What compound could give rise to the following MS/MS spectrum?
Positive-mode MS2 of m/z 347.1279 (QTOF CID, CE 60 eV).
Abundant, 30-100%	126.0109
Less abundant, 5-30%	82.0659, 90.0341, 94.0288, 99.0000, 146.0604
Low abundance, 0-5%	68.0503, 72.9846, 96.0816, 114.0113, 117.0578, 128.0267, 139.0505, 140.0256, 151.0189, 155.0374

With [M+H]+ as the ion type, we get M = 347.1279 - 1.0073 = 346.1206.
Of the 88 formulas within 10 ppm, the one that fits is C17H19ClN4O2 (+2.8 ppm, RDBE 10).
Proposed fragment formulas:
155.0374 C7H8ClN2+, loss of C10H12N2O2
146.0604 C9H8NO+, loss of C8H12ClN3O
126.0109 C6H5ClN+, loss of C11H15N3O2
94.0288 C5H4NO+, loss of C12H16ClN3O
90.0341 C6H4N+, loss of C11H16ClN3O2
82.0659 C5H8N+, loss of C12H12ClN3O2
Which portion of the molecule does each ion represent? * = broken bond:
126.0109 *Cc1ccc(Cl)cn1
94.0288 *Oc1ccnc(*)c1
90.0341 *Cc1ccc(*)cn1
82.0659 *C1CCN(*)CC1
Everything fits NC(=O)c1cc(OC2CCN(Cc3ccc(Cl)cn3)CC2)ccn1, a C17H19ClN4O2 molecule.
